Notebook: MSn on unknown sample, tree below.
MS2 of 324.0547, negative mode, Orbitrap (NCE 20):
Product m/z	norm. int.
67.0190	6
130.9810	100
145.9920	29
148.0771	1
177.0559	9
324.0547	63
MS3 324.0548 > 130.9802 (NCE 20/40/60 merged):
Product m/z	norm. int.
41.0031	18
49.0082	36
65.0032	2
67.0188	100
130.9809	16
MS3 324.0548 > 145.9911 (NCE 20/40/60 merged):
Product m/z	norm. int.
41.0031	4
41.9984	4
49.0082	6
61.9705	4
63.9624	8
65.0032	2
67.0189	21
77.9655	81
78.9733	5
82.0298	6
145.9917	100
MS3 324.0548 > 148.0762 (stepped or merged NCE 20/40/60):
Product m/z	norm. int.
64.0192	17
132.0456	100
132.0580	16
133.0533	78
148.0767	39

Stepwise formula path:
C14H14NO6S- -(C10H11NO3)-> C4H3O3S-
C14H14NO6S- -(C10H10O3)-> C4H4NO3S-
C14H14NO6S- -(C5H4O5S)-> C9H10NO-
Q: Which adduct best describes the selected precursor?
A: [M-H]-
Q: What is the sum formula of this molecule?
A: C14H15NO6S
Q: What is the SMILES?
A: COc1cccc(CC(NS(=O)(=O)c2ccoc2)C(=O)O)c1
